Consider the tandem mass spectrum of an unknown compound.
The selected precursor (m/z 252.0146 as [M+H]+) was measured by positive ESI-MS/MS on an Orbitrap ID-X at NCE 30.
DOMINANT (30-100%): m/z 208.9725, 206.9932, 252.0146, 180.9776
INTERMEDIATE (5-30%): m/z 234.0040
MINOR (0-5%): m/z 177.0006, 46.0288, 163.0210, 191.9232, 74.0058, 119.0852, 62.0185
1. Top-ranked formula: C11H9NO2S2
2. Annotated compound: kb NB 142-70
3. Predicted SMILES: s1c2c(c3cc(O)ccc13)SCCNC2=O
